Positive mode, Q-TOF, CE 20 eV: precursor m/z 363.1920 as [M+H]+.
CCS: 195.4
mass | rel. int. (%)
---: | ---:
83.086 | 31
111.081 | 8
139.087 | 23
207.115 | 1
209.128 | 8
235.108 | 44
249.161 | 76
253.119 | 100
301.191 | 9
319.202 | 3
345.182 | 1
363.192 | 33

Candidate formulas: C19H26N2O5 (+1.5 ppm), C20H27FN2OS (+5.3 ppm), C15H22N8O3 (+8.9 ppm), C24H26O3 (-9.6 ppm); 57 CHNOPSFCl formulas within 10 ppm
Which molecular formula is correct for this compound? C19H26N2O5
Which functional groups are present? carboxylic acid; amide; methoxy; benzene ring
Annotation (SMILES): COc1ccc(NC(=O)C(C)(C)C(=O)O)cc1NC(=O)C1CCCCC1
Exam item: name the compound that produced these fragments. 2-[(3-cyclohexaneamido-4-methoxyphenyl)carbamoyl]-2,2-dimethylacetic acid
